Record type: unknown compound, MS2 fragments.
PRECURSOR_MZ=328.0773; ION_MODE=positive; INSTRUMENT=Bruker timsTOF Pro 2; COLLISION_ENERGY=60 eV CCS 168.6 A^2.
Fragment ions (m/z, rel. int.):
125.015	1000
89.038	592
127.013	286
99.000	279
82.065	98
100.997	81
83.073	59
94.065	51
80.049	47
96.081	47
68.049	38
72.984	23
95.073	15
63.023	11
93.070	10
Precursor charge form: [M+H-NH3]+
What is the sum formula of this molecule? C15H21ClN2O3S
Assigned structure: Cc1cc(Cl)ccc1S(=O)(=O)N1CCCC(CC(N)=O)CC1
